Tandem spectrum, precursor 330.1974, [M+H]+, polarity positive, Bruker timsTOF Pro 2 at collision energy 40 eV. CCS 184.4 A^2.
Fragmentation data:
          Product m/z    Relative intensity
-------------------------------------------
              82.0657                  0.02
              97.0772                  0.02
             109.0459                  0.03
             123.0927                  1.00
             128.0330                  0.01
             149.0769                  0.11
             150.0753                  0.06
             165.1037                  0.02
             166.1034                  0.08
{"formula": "C19H24FN3O", "smiles": "Cc1n[nH]c(C)c1C(C)CC(=O)N1CCc2cc(F)ccc2C1C"}
